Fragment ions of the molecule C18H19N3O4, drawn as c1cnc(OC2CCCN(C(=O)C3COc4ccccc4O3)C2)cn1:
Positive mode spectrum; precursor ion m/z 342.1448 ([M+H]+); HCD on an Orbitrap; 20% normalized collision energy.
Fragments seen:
<5%:
135.0444,138.0912,342.1451
5-30%:
84.0806,218.1178
>30%:
246.1128
